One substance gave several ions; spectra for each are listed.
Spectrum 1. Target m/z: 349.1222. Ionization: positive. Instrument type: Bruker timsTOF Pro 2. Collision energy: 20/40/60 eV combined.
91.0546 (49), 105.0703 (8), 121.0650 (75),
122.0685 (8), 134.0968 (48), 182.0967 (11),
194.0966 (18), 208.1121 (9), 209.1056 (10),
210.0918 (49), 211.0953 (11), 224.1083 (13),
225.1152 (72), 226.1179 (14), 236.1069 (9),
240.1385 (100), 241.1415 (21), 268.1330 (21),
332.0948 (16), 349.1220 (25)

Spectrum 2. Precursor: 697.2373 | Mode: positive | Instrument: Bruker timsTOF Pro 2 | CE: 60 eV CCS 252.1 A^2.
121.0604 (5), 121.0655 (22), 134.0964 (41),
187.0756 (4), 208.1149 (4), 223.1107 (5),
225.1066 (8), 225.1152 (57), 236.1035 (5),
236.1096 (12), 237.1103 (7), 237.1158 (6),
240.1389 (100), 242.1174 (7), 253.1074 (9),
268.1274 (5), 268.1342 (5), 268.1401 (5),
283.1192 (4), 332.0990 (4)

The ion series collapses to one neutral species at 348.1149 from 349.1222 as [M+H]+; 348.1150 from 697.2373 as [2M+H]+.
{"formula": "C17H20N2O4S", "fragments": "from the [2M+H]+ precursor, 268.1342 C17H18NO2+; 240.1389 C16H18NO+; 134.0964 C9H12N+; 121.0655 C8H9O+", "smiles": "COc1ccccc1CC(=O)Nc1cc(S(N)(=O)=O)cc(C)c1C"}
